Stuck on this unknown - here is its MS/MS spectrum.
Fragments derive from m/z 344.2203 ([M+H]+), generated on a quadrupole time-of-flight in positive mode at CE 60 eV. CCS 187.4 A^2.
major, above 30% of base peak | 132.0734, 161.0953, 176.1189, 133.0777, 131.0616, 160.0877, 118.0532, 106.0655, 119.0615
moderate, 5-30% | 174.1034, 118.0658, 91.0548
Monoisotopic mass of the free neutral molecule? 343.2121
Looking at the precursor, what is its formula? C17H26N7O+
Which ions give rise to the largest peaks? 176.1189 C10H14N3+, 160.0877 C9H10N3+, 133.0777 C8H9N2+, 131.0616 C8H7N2+, 118.0532 C7H6N2+
Write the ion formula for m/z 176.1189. C10H14N3+
Fragment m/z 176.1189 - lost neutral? C7H12N4O
What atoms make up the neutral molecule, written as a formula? C17H25N7O
Total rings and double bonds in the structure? 9
Moieties: amide, aniline nitrogen, pyrrolidine
Best-matching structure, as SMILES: Cc1c(C(=O)N2CCCC2c2ccc(N(C)C)nn2)nnn1C(C)C
